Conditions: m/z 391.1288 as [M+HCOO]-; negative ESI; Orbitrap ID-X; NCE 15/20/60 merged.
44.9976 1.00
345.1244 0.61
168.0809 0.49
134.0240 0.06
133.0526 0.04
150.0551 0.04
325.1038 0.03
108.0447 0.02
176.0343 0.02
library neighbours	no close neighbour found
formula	C21H18N2O3
fragments	168.0809 C12H10N-; 150.0551 C8H8NO2-; 134.0240 C7H4NO2-; 133.0526 C8H7NO-; 44.9976 CHO2-
rdbe	14
smiles	CC(=O)Nc1cccc(OC(=O)N(c2ccccc2)c2ccccc2)c1
name	3-(acetylamino)phenyl diphenylcarbamate
